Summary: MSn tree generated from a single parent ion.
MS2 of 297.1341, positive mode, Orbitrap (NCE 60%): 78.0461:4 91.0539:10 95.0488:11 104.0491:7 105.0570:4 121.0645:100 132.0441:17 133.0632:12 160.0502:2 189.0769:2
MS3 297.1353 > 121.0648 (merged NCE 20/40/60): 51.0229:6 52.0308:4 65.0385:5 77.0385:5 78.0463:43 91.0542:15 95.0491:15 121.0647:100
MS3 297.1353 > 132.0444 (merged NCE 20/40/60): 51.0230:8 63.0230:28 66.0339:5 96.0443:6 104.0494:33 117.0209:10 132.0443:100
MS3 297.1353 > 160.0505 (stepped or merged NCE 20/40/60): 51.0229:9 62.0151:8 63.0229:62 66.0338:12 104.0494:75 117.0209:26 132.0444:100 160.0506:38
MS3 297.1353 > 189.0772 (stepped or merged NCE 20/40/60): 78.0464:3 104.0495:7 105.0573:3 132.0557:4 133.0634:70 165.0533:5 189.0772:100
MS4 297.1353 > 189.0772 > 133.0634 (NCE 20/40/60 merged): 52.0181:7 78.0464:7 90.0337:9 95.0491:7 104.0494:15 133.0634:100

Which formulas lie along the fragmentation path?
C16H17N4O2+ -(C8H8N4O)-> C8H9O+
C16H17N4O2+ -(C8H11N3O)-> C8H6NO+
C16H17N4O2+ -(C8H11NO)-> C8H6N3O+
C16H17N4O2+ -(C7H8O)-> C9H9N4O+ -(C2H2NO)-> C7H7N3+
Adduct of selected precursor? [M+H]+
Which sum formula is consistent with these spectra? C16H16N4O2
Propose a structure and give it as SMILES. COc1ccc(CNC(=O)c2ccc3c(c2)nnn3C)cc1
Compound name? N-[(4-METHOXYPHENYL)METHYL]-1-METHYL-1H-1,2,3-BENZOTRIAZOLE-5-CARBOXAMIDE
